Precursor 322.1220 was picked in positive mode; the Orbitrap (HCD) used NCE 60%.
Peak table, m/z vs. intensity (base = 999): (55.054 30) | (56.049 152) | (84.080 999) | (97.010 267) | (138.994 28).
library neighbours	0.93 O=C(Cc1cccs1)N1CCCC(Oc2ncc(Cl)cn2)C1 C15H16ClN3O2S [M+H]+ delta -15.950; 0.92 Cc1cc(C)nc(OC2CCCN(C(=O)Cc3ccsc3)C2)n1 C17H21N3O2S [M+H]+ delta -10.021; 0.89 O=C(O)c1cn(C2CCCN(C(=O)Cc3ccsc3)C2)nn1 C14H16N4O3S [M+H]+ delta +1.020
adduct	[M+H]+
formula	C15H19N3O3S
precursor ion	C15H20N3O3S+
fragments	97.010 C5H5S+, 84.080 C5H10N+, 56.049 C3H6N+
diagnostic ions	84.080 = tetrahydropyridinium (piperidine type)
smiles	Cc1noc(COC2CCCN(C(=O)Cc3ccsc3)C2)n1
